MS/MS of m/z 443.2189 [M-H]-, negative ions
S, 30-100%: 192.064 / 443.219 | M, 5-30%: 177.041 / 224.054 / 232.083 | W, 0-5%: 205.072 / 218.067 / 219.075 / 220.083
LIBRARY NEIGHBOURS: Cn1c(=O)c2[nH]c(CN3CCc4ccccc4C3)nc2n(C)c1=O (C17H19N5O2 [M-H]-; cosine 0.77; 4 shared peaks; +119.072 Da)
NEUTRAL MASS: 444.2274
FORMULA: C25H28N6O2
FRAGMENTS: 232.083 C10H10N5O2-, 220.083 C9H10N5O2-, 219.075 C9H9N5O2-, 192.064 C8H8N4O2-, 177.041 C7H5N4O2-
SMILES: Cn1c(=O)c2[nH]c(CN3CCN(C(c4ccccc4)c4ccccc4)CC3)nc2n(C)c1=O
INSTRUMENT: Orbitrap ID-X
COLLISION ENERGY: merged NCE 20/60
